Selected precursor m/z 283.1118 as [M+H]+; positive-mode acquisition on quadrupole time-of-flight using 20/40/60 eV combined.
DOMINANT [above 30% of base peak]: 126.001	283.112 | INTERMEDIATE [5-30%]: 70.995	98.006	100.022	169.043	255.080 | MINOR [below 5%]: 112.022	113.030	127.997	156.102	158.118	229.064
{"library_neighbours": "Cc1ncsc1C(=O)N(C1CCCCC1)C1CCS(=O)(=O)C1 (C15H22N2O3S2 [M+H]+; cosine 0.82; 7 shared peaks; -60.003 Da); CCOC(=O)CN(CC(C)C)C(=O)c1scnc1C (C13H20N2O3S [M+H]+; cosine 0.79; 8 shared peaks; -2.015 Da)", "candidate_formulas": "C13H18N2O3S (+2.5 ppm), C14H11FN6 (+5.7 ppm), C13H18F4S (-7.1 ppm), C13H21ClF2S (+8.7 ppm); 30 CHNOPSFCl formulas within 10 ppm", "formula": "C13H18N2O3S", "fragments": "169.043 C7H9N2OS+, 126.001 C5H4NOS+, 100.022 C4H6NS+", "smiles": "COC(=O)C(C)N(C(=O)c1scnc1C)C1CCC1"}
